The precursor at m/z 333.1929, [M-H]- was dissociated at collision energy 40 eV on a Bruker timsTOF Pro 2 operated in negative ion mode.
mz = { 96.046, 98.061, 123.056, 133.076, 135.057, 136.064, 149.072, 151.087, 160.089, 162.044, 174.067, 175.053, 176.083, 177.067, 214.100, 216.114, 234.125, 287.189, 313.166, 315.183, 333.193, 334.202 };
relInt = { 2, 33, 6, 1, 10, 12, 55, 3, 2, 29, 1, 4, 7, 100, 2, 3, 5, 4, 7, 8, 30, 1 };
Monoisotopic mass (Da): 334.2005. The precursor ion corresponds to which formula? C17H25N4O3-. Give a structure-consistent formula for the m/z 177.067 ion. C9H9N2O2-. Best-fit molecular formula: C17H26N4O3. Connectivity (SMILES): Cc1nc(C)c(CCC(=O)NCC(C)N2CCCCC2=O)c(=O)[nH]1.
